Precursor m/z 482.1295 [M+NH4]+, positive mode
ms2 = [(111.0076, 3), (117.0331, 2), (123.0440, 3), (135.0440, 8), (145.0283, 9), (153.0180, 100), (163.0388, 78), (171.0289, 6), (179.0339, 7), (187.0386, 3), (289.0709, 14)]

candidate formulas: C21H20O12 (+0.4 ppm), C11H20F3N8O5PS (-2.2 ppm), C14H22F6O8S (+3.7 ppm), C24H18FN2O5P (+4.2 ppm); 209 CHNOPSFCl formulas within 5 ppm
formula: C21H20O12
fragments: 289.0709 C15H13O6+; 163.0388 C9H7O3+; 153.0180 C7H5O4+
class: Flavonoid glycosides
np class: Shikimates and Phenylpropanoids > Flavonoids > Flavanones
smiles: O=C1CC(c2ccc(O)c(O)c2)Oc2cc(OC3OC(C(=O)O)C(O)C(O)C3O)cc(O)c21
name: Eriodictyol 7-O-glucuronide
reported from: Chrysanthemum x morifolium, Chrysanthemum indicum
instrument: Orbitrap ID-X
collision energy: NCE 60%
